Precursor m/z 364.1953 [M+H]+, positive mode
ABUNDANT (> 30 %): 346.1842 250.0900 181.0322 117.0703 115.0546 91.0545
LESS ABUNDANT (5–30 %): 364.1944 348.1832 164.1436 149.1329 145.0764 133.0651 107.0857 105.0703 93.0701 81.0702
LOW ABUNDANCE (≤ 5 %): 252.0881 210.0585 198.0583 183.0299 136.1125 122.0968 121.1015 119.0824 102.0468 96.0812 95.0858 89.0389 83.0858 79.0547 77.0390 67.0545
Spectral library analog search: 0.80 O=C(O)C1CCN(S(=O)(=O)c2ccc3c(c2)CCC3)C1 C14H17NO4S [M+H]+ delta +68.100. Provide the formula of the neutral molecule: C20H29NO3S. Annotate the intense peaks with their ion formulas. 346.1842 C20H28NO2S+, 117.0703 C9H9+, 115.0546 C9H7+. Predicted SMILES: CC1CCC(O)C(C2CCCN2S(=O)(=O)c2ccc(C3CC3)cc2)C1. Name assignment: 2-[1-(4-cyclopropylbenzenesulfonyl)pyrrolidin-2-yl]-4-methylcyclohexan-1-ol. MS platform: Bruker timsTOF Pro 2. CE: 20/40/60 eV combined. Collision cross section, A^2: 186.2.
